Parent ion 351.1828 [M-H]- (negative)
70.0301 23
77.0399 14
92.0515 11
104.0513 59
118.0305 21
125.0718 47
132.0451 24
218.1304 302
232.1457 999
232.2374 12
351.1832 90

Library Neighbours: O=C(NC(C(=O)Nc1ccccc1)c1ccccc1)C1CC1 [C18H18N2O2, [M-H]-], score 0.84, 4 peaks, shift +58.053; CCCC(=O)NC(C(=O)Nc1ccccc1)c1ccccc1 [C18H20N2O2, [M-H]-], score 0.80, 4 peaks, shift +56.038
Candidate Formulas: C20H24N4O2 (+0.4 ppm), C15H25ClN8 (+2.9 ppm), C10H25FN10OS (-4.8 ppm), C14H29ClN4O4 (+6.7 ppm), C15H22F2N8 (-9.9 ppm); 39 CHNOPSFCl formulas within 10 ppm
Formula: C20H24N4O2
Fragments: 232.1457 C13H18N3O-; 218.1304 C12H16N3O-; 125.0718 C6H9N2O-; 104.0513 C7H6N-
Groups: urea, benzene ring, piperidine
Smiles: O=C(NCc1ccccc1)NC1CCN(C(=O)Nc2ccccc2)CC1
Name: 4-[(benzylcarbamoyl)amino]-N-phenylpiperidine-1-carboxamide
Instrument: Bruker timsTOF Pro 2
Collision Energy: 20/40/60 eV combined
Ccs: 182.9
